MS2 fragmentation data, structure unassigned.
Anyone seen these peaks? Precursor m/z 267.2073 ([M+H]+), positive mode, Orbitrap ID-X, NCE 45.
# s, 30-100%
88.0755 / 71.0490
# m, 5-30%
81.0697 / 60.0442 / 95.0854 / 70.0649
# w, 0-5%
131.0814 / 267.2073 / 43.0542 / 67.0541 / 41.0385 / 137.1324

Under [M+H]+, neutral M equals 267.2073 - 1.0073 = 266.2000 Da.
My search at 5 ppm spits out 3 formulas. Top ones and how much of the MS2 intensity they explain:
C8H26N8S -0.3 ppm, 6%
C12H27FN2O3 -2.1 ppm, 57%
C15H26N2O2 +2.2 ppm, 100%
Fragment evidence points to C15H26N2O2; deviation +2.2 ppm, 4 rings plus double bonds.
Product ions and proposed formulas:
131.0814 C5H11N2O2+, loss of C10H16
95.0854 C7H11+, loss of C8H16N2O2
88.0755 C4H10NO+, loss of C11H17NO
81.0697 C6H9+, loss of C9H18N2O2
71.0490 C4H7O+, loss of C11H20N2O
70.0649 C4H8N+, loss of C11H19NO2
60.0442 C2H6NO+, loss of C13H21NO
Structural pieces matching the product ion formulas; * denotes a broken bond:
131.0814 *NC(=O)NC1CCOC1
88.0755 *NC1CCOC1
81.0697 *C1CCCCC1*
71.0490 *C1CCOC1
Compound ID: 1-(decahydronaphthalen-2-yl)-3-(oxolan-3-yl)urea; molecular formula C15H26N2O2; SMILES C1CC2CCCCC2CC1NC(=O)NC1CCOC1
